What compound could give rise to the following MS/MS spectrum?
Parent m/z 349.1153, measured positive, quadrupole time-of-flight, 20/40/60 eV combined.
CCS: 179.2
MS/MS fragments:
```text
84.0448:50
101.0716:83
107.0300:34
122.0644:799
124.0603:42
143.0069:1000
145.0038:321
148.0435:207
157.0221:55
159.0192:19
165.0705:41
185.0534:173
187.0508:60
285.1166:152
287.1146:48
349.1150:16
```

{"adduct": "[M+H]+", "formula": "C15H22ClFN2O2S", "smiles": "CC(C)C(NC(=O)NCC(C)S(C)=O)c1ccc(Cl)cc1F"}
